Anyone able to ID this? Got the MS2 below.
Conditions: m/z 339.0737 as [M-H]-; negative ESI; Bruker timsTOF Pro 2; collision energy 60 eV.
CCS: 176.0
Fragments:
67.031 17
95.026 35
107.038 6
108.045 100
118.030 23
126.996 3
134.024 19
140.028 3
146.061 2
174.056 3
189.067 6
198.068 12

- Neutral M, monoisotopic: 340.0806
- PRECURSOR_FORMULA: C14H13F2N4O2S-
- Assign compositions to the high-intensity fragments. 189.067 C10H9N2O2-; 134.024 C7H4NO2-; 118.030 C7H4NO-; 108.045 C6H6NO-
- Any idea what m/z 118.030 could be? C7H4NO-
- Anyone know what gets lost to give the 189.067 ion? C4H4F2N2S
- What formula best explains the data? C14H14F2N4O2S
- What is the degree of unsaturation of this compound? 9
- Functional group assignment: lactam, aniline nitrogen, benzene ring
- Compound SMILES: Cc1nsc(NC2CCN(c3ccccc3OC(F)F)C2=O)n1
